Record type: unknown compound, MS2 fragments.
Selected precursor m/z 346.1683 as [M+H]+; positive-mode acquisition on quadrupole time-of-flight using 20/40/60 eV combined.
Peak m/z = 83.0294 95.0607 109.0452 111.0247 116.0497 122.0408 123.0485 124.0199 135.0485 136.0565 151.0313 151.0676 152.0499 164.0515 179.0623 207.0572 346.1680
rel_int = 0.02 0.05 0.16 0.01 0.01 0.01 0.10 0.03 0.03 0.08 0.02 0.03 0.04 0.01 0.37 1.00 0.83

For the [M+H]+ case the neutral comes to 346.1683 - 1.0073 = 345.1610 Da.
Formula: C17H20FN5O2, +2.7 ppm, RDBE 10 (one of 49 candidates at 10 ppm).
Fragment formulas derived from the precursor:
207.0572 C10H8FN2O2+, loss of C7H13N3
179.0623 C9H8FN2O+, loss of C8H13N3O
136.0565 C8H7FN+, loss of C9H14N4O2
123.0485 C7H6FN+, loss of C10H15N4O2
109.0452 C7H6F+, loss of C10H15N5O2; fluorobenzyl
These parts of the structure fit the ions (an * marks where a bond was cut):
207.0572 *C(=O)c1cc(N2CCNC2=O)ccc1F
179.0623 *c1cc(N2CCNC2=O)ccc1F
Taken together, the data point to C1CNC(=O)N1c1ccc(F)c(C(=O)NCCCc2cnn(C)c2)c1 (C17H20FN5O2).
